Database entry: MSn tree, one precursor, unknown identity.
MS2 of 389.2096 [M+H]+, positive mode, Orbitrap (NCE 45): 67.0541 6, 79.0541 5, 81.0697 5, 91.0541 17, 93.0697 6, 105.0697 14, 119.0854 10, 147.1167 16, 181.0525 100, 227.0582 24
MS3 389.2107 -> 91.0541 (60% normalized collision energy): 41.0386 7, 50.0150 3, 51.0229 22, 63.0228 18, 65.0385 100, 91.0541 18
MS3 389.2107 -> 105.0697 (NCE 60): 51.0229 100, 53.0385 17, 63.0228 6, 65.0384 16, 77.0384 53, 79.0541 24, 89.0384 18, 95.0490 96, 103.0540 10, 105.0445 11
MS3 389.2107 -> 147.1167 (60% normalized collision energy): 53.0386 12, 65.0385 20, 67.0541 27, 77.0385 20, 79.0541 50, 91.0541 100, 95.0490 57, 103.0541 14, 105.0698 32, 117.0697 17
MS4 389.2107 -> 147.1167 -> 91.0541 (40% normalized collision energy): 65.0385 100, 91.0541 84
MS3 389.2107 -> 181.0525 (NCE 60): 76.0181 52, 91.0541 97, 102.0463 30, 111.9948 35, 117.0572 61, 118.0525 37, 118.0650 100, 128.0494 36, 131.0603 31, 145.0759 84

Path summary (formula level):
C21H30ClN4O+ -(C14H23ClN4O)-> C7H7+
C21H30ClN4O+ -(C13H21ClN4O)-> C8H9+
C21H30ClN4O+ -(C10H15ClN4O)-> C11H15+ -(C4H8)-> C7H7+
C21H30ClN4O+ -(C12H20N2O)-> C9H10ClN2+
1. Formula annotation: C21H29ClN4O
2. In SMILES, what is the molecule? C1CCCN(C(=O)c2ccc(Cl)c(N3CCCC3)n2)C12CC1CCC(C2)N1
